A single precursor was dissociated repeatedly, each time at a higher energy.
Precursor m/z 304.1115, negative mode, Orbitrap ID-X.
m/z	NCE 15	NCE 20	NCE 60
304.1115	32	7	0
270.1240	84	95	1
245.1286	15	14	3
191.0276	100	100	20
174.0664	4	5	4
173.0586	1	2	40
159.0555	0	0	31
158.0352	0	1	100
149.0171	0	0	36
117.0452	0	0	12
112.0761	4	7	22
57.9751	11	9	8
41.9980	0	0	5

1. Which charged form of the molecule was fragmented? [M-H]-
2. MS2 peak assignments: 191.0276 C9H7N2OS-, 149.0171 C7H5N2S-, 117.0452 C7H5N2-, 112.0761 C6H10NO-, 57.9751 CNS-
3. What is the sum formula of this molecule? C15H19N3O2S
4. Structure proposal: CC(=O)Nc1ccc(NC(=S)NC(=O)C2CCCC2)cc1
